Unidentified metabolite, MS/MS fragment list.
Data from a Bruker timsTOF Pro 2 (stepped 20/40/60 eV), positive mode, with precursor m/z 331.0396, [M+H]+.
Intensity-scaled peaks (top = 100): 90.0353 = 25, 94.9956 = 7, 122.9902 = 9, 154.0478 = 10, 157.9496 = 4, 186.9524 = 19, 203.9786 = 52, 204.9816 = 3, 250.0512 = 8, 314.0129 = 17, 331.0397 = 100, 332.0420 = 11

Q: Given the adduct [M+H]+, what is the neutral mass? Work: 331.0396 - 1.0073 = 330.0323 Da.
Of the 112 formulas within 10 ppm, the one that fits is C10H13F3N2O3S2 (+1.1 ppm, RDBE 4).
So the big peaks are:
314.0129 C10H11F3NO3S2+, loss of ammonia (H3N)
250.0512 C10H11F3NOS+, loss of H3NO2S
203.9786 C6H6NO3S2+, loss of C4H8F3N
186.9524 C6H3O3S2+, loss of C4H11F3N2
157.9496 C5H2O2S2+, loss of C5H12F3N2O
154.0478 C5H7F3NO+, loss of C5H7NO2S2
122.9902 C6H3OS+, loss of C4H11F3N2O2S
Product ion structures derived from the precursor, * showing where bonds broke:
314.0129 *S(=O)(=O)c1cc(C)c(C(=O)N(C)CCC(F)(F)F)s1
250.0512 *c1cc(C)c(C(=O)N(C)CCC(F)(F)F)s1
203.9786 *C(=O)c1sc(S(N)(=O)=O)cc1C
186.9524 *C(=O)c1sc(S(*)(=O)=O)cc1C
The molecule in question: N,3-dimethyl-5-sulfamoyl-N-(3,3,3-trifluoropropyl)thiophene-2-carboxamide (C10H13F3N2O3S2), SMILES Cc1cc(S(N)(=O)=O)sc1C(=O)N(C)CCC(F)(F)F.
